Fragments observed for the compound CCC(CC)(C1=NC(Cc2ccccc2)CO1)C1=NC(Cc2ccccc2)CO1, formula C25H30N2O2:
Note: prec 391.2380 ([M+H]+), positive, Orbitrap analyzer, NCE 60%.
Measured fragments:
257.1646 3 C16H21N2O+
117.0694 100 C9H9+
115.0538 7 C9H7+
113.1068 2 C6H13N2+
105.0694 13 C8H9+
98.0959 7 C6H12N+
96.0803 6 C6H10N+
91.0538 89 C7H7+
79.0539 3 C6H7+
69.0695 2 C5H9+
